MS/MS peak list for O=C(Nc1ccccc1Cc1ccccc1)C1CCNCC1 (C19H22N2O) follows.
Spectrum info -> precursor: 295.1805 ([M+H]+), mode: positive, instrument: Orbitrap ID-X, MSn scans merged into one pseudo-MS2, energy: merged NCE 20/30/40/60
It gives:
m/z | 295.1807 | 112.0757 | 95.0490 | 94.0650 | 93.0572 | 84.0806 | 68.0493 | 67.0541 | 65.0385 | 56.0494 | 55.0541 | 42.0338
height | 33 | 100 | 6 | 16 | 3 | 67 | 6 | 7 | 3 | 27 | 29 | 5
annotation | C19H23N2O+ | C6H10NO+ | C6H7O+ | C6H8N+ | C6H7N+ | C5H10N+ | C4H6N+ | C5H7+ | C5H5+ | C3H6N+ | C4H7+ | C2H4N+
